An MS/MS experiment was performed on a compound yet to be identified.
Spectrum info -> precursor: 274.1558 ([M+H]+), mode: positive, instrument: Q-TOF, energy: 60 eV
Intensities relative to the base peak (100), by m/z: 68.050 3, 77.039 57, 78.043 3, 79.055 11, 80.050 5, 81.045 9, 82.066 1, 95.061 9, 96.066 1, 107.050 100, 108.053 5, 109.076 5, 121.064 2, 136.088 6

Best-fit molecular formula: C15H19N3O2. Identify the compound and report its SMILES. COCc1nc(C)cc(N(C)Cc2ccc(O)cc2)n1.
